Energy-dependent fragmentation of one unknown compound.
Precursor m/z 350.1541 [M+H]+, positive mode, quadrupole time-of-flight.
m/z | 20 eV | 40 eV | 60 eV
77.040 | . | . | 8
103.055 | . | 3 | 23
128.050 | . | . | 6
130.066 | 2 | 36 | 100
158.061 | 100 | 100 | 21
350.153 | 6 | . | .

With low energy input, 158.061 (C10H8NO+) is the prominent product ion; with high energy input, 130.066 (C9H8N+) is.
Q: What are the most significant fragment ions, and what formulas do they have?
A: 158.061 C10H8NO+; 130.066 C9H8N+
Q: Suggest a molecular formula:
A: C17H23N3O3S
Q: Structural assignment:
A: Cn1ccc2c(C(=O)NCC3CCN(S(C)(=O)=O)CC3)cccc21
